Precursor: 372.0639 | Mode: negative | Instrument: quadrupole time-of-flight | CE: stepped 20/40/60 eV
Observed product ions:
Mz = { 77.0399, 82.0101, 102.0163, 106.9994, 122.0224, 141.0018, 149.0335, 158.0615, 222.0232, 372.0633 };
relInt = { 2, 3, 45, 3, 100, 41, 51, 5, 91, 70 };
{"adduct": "[M-H]-", "neutral_mass": "373.0708", "precursor_ion": "C15H13F3N3O3S-", "fragments": "222.0232 C10H8NO3S-, 158.0615 C10H8NO-, 149.0335 C5H4F3N2-, 141.0018 C6H5O2S-", "formula": "C15H14F3N3O3S", "rdbe": "9", "groups": "amide, sulfone, benzene ring, pyrazole, trifluoromethyl", "smiles": "Cn1ncc(C(F)(F)F)c1C(=O)NC1CCS(=O)(=O)c2ccccc21"}
